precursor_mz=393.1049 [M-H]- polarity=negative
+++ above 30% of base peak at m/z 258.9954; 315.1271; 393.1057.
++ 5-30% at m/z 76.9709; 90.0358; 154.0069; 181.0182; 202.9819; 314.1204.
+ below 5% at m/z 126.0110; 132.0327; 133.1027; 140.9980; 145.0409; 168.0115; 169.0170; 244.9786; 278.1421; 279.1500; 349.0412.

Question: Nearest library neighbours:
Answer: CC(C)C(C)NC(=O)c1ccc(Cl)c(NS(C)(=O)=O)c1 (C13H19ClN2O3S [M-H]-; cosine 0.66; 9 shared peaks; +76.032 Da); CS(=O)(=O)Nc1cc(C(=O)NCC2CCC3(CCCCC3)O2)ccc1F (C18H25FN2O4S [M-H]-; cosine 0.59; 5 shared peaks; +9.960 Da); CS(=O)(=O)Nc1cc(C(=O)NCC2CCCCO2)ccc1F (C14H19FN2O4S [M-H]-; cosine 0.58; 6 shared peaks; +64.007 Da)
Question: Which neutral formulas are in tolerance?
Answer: C19H23ClN2O3S (+1.0 ppm), C19H17F3N2O4 (-4.7 ppm), C22H19ClN2O3 (+9.5 ppm); 186 CHNOPSFCl formulas within 10 ppm
Question: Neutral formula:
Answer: C19H23ClN2O3S
Question: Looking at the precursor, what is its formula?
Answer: C19H22ClN2O3S-
Question: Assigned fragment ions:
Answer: 315.1271 C18H20ClN2O-; 181.0182 C8H6ClN2O-; 154.0069 C7H5ClNO-; 90.0358 C6H4N-; 76.9709 CHO2S-
Question: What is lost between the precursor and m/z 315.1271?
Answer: CH2O2S
Question: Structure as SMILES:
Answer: CC(C)C(CNC(=O)c1ccc(Cl)c(NS(C)(=O)=O)c1)c1ccccc1
Question: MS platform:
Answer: Bruker timsTOF Pro 2
Question: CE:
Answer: 40 eV
Question: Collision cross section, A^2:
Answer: 193.8
